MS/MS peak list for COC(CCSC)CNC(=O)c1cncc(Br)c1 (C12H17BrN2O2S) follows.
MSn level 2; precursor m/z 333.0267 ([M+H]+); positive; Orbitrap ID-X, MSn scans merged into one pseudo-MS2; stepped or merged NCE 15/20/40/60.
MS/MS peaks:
• 301.0005 Th / 878 [C11H14BrN2OS+]
• 252.9969 Th / 378 [C10H10BrN2O+]
• 183.9392 Th / 1000 [C6H3BrNO+]
• 173.9550 Th / 450
• 155.9442 Th / 697 [C5H3BrN+]
• 101.0418 Th / 136 [C5H9S+]
• 76.0181 Th / 275 [C5H2N+]
• 61.0106 Th / 293 [C2H5S+]
